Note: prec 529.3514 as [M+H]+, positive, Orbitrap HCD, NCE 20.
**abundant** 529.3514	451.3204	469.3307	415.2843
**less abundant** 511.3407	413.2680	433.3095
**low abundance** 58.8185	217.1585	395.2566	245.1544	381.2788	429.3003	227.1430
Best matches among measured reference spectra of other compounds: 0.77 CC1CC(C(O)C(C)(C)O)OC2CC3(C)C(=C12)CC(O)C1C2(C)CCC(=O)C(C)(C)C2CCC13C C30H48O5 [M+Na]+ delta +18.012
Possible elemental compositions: C32H48O6 (-1.8 ppm), C30H47F3O4 (+2.8 ppm), C25H46ClFN8O (-4.9 ppm); 63 CHNOPSFCl formulas within 5 ppm
Based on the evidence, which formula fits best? C32H48O6
Common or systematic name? Alisol C monoacetate
Elucidated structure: CC(=O)OC(CC(C)C1=C2CC(O)C3C4(C)CCC(=O)C(C)(C)C4CCC3(C)C2(C)CC1=O)C1OC1(C)C
Q: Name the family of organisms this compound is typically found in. Alismataceae
